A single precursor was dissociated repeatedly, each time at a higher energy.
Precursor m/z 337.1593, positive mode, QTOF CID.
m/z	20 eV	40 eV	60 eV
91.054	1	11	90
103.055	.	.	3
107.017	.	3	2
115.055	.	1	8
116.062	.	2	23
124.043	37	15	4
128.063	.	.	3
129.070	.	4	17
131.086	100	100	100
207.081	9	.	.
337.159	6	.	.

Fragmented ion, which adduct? [M+H]+. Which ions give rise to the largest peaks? 131.086 C10H11+; 129.070 C10H9+; 124.043 C3H10NO2S+; 116.062 C9H8+; 91.054 C7H7+. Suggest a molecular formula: C17H24N2O3S. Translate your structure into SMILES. CS(=O)(=O)CCNC(=O)N(C1CC1)C1CCCc2ccccc21.
